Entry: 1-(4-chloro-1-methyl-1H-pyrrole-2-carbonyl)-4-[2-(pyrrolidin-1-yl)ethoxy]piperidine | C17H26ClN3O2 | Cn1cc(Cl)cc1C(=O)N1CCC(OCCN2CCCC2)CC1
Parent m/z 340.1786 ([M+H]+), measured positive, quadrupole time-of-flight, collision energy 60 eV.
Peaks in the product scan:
strong (above 30% of base peak): 142.0061 [C6H5ClNO+] | medium (5-30%): 78.0343 [C5H4N+] 87.0000 98.0972 [C6H12N+] 114.0111 [C5H5ClN+] | weak (below 5%): 128.0271
Collision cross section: 175.7
